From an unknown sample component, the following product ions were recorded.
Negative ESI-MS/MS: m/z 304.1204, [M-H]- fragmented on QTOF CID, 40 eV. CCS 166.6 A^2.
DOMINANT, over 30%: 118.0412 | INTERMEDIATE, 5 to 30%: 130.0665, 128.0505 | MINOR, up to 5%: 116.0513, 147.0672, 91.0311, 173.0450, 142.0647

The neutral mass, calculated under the [M-H]- assumption, is 304.1204 + 1.0073 = 305.1277 Da.
Elemental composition C17H15N5O (+0.1 ppm, RDBE 13), picked from 30 formulas within 10 ppm.
Fragment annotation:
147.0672 C7H7N4-, loss of C10H7NO
130.0665 C9H8N-, loss of C8H6N4O
128.0505 C9H6N-, loss of C8H8N4O
118.0412 C6H4N3-, loss of C11H10N2O
116.0513 C8H6N-, loss of C9H8N4O
Possible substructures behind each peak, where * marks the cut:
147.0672 *NCc1nnc2ccccn12
130.0665 *Cc1c[nH]c2ccccc12
128.0505 *Cc1c[nH]c2ccccc12
118.0412 *c1nnc2ccccn12
Formula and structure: C17H15N5O; O=C(Cc1c[nH]c2ccccc12)NCc1nnc2ccccn12
